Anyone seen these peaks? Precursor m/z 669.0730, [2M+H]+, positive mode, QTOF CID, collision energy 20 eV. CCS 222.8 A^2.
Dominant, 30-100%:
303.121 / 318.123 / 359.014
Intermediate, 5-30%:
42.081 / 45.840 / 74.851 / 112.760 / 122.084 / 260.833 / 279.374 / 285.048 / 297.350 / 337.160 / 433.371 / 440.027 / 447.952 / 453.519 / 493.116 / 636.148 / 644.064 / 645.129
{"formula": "C15H15BrN2O2", "rdbe": "9", "smiles": "Cc1ccc(Br)cc1CNC(=O)c1ccn(C)c(=O)c1"}
